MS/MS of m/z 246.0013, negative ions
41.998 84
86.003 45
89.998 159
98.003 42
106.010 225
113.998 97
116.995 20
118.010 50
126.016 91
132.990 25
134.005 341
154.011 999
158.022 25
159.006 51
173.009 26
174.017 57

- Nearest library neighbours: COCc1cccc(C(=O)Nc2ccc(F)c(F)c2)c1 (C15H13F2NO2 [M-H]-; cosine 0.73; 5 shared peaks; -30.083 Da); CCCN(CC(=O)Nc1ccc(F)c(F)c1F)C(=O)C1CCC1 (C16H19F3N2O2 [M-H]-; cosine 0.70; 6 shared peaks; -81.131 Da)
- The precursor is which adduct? [M-H]-
- Exact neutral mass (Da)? 247.0092
- What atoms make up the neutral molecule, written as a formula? C9H4F3NO4
- Fragment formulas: 174.017 C7H3F3NO-, 154.011 C7H2F2NO-, 86.003 C6N-, 41.998 CNO-
- Structure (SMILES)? O=C(O)c1cc2c(C(F)(F)F)cc(=O)[nH]c2o1
- Instrument: Orbitrap ID-X
- Energy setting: 60% (normalized)
